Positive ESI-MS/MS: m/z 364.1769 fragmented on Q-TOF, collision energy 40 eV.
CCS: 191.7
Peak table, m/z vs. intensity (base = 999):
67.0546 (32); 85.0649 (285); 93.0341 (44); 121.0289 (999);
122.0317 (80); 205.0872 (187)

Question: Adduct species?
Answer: [M+H]+
Question: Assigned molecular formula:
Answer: C19H25NO6
Question: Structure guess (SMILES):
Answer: O=C(O)CC1(NC(=O)c2ccc(OCC3CCCO3)cc2)CCOCC1
Question: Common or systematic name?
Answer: 2-(4-{4-[(oxolan-2-yl)methoxy]benzamido}oxan-4-yl)acetic acid
